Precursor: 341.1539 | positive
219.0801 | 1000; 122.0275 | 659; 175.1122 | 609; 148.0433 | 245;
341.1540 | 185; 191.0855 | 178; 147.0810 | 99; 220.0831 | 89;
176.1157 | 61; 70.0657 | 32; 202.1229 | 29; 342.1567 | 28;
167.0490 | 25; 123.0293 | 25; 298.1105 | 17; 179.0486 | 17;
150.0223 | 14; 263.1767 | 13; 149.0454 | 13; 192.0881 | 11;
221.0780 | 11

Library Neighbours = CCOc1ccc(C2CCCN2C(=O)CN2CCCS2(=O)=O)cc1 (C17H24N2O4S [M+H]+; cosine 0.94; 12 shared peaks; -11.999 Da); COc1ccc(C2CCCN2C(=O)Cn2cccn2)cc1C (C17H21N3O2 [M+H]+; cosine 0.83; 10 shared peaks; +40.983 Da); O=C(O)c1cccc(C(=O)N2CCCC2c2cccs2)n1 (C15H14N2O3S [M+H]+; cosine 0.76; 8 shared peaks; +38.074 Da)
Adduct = [M+H]+
Neutral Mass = 340.1457
Formula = C16H24N2O4S
Smiles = CCOc1ccc(C2CCCN2C(=O)CN(C)S(C)(=O)=O)cc1
Instrument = Bruker timsTOF Pro 2
Collision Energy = 20 eV
Ccs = 179.0
